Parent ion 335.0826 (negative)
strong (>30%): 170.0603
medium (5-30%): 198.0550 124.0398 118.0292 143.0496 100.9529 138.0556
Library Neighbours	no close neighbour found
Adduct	[M-H]-
Neutral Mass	336.0910
Formula	C19H13FN2O3
Fragments	198.0550 C12H8NO2-, 170.0603 C11H8NO-, 118.0292 C7H4NO-
Smiles	Cn1c(C(=O)Nc2ccccc2F)cc2c(=O)oc3ccccc3c21
Name	N-(2-FLUOROPHENYL)-1-METHYL-4-OXO-1H,4H-CHROMENO[4,3-B]PYRROLE-2-CARBOXAMIDE
Instrument	Orbitrap ID-X
Collision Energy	NCE 60
